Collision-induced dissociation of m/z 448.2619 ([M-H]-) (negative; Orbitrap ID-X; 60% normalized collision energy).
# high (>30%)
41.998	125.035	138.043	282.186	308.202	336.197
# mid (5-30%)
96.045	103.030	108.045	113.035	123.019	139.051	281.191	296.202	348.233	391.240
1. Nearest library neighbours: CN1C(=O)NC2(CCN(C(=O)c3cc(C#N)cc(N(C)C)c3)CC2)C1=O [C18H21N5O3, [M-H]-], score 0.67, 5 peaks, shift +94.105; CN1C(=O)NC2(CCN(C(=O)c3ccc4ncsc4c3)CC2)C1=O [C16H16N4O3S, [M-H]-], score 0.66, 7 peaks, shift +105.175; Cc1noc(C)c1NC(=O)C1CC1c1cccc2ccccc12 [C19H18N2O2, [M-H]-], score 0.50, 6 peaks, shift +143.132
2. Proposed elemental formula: C27H35N3O3
3. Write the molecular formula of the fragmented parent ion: C27H34N3O3-
4. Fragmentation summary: 308.202 C21H26NO-; 138.043 C6H6N2O2-; 41.998 CNO-
5. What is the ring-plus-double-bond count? 12
6. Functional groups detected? amide, imide, urea, benzene ring, piperidine
7. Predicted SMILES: Cc1ccc(C23CC4CC(CC(C(=O)N5CCC6(CC5)NC(=O)N(C)C6=O)(C4)C2)C3)cc1C
